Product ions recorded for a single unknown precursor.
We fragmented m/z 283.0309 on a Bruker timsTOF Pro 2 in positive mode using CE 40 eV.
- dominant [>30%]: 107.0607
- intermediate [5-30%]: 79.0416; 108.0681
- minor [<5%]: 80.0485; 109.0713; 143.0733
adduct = [M+H]+
fragments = 108.0681 C6H8N2+; 107.0607 C6H7N2+; 79.0416 C5H5N+
formula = C12H11ClN2O2S
smiles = CN(c1cccnc1)S(=O)(=O)c1ccccc1Cl
name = 2-chloro-N-methyl-N-(pyridin-3-yl)benzene-1-sulfonamide
